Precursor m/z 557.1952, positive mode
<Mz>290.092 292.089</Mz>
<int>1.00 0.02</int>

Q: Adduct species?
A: [2M+Na]+
Q: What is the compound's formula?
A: C14H18ClNO2
Q: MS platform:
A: Bruker timsTOF Pro 2
Q: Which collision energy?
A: stepped 20/40/60 eV
Q: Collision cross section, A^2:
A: 235.1
